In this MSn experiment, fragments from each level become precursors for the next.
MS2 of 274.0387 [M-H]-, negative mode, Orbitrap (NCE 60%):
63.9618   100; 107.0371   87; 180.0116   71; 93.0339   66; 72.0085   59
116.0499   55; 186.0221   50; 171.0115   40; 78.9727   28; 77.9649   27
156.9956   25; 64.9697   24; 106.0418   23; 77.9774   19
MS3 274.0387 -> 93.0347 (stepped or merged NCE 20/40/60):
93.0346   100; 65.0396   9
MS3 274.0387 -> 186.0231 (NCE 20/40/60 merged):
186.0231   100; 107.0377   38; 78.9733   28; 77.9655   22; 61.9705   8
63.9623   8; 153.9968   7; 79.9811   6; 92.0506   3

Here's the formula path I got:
C10H12NO6S- -(C4H7NO5S)-> C6H5O-
C10H12NO6S- -(C3H4O3)-> C7H8NO3S-
1. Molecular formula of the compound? C10H13NO6S
2. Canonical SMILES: COc1ccccc1S(=O)(=O)NC(CO)C(=O)O
3. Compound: (2R)-3-hydroxy-2-(2-methoxybenzenesulfonamido)propanoic acid
